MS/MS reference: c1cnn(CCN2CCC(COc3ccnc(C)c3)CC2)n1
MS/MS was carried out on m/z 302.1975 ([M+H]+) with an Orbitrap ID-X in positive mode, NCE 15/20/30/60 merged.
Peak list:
56.049   3 | 69.069   3 | 70.065   3 | 82.065   3 | 95.073   2
96.055   5 | 96.080   4 | 110.096   3 | 124.112   27 | 164.118   7
193.145   100 | 219.161   3 | 302.198   12
